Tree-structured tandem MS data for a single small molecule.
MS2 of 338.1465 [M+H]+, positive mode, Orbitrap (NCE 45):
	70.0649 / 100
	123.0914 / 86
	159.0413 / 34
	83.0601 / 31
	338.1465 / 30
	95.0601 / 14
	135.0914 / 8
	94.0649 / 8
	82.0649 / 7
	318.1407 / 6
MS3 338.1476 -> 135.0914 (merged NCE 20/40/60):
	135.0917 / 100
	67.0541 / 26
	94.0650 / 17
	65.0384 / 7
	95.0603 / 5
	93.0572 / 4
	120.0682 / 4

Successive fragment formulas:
C17H19F3N3O+ -(C9H8F3NO)-> C8H11N2+
Formula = C17H18F3N3O
Smiles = Cc1nccn1CC1CN(C(=O)Cc2cccc(C(F)(F)F)c2)C1
